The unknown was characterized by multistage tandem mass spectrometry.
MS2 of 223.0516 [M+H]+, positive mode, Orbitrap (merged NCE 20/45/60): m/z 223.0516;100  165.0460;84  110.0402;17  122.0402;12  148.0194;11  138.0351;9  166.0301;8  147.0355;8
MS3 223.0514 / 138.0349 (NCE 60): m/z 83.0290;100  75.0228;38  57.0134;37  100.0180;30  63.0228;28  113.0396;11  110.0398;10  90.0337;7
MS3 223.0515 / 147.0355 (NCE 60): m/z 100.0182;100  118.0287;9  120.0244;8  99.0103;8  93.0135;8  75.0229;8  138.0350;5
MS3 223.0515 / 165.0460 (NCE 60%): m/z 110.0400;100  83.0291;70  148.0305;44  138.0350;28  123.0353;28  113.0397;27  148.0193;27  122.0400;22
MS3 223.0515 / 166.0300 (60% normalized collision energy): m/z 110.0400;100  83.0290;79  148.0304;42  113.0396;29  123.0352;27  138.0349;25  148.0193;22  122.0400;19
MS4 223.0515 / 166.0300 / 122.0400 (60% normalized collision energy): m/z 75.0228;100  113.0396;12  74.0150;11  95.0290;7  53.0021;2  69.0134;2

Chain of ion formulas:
C10H8FN2O3+, minus C2H4O3 gives C8H4FN2+
C10H8FN2O3+, minus C2H2O2 gives C8H6FN2O+
C10H8FN2O3+, minus C2H3NO gives C8H5FNO2+, minus CO2 gives C7H5FN+
Q: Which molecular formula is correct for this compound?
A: C10H7FN2O3
Q: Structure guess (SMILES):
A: O=C(O)Cn1cnc2ccc(F)cc2c1=O
Q: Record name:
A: 2-(6-fluoro-4-oxo-3,4-dihydroquinazolin-3-yl)acetic acid
